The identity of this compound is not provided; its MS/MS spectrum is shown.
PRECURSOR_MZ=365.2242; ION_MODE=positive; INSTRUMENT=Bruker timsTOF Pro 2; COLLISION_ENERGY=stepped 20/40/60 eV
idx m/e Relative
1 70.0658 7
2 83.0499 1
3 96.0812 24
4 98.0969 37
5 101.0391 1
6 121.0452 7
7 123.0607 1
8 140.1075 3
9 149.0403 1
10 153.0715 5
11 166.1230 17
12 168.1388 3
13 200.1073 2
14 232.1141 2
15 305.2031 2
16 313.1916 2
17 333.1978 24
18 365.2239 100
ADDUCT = [M+H]+
PRECURSOR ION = C20H30FN2O3+
FRAGMENTS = 333.1978 C19H26FN2O2+; 98.0969 C6H12N+; 96.0812 C6H10N+
FORMULA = C20H29FN2O3
RDBE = 7
GROUPS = amide; methoxy; tertiary amine; benzene ring; piperidine; aryl fluoride
SMILES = COC(C)(C(=O)NC1CCN(CC2CCOC2)CC1)c1ccccc1F
NAME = 2-(2-fluorophenyl)-2-methoxy-N-{1-[(oxolan-3-yl)methyl]piperidin-4-yl}propanamide
